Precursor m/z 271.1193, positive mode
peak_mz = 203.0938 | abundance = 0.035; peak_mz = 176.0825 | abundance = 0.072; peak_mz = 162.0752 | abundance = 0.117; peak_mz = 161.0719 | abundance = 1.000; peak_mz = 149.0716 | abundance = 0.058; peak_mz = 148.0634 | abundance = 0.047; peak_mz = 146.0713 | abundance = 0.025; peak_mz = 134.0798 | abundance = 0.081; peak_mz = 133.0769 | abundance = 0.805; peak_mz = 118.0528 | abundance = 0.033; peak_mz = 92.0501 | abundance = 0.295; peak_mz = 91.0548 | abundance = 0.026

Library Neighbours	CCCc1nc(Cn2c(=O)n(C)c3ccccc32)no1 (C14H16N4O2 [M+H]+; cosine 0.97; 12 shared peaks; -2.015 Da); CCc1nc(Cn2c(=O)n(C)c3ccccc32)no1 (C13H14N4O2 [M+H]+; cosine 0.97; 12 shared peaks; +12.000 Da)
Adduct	[M+H]+
Candidate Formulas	C6H16ClFN8O (+0.2 ppm), C11H23FO2S2 (-1.2 ppm), C14H14N4O2 (+1.3 ppm), C11H20F2O3S (+7.0 ppm); 22 CHNOPSFCl formulas within 10 ppm
Formula	C14H14N4O2
Groups	benzene ring; imidazole
Smiles	Cn1c(=O)n(Cc2noc(C3CC3)n2)c2ccccc21
Name	1-[(5-cyclopropyl-1,2,4-oxadiazol-3-yl)methyl]-3-methyl-2,3-dihydro-1H-1,3-benzodiazol-2-one
Instrument	Bruker timsTOF Pro 2
Collision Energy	40 eV
Ccs	159.3
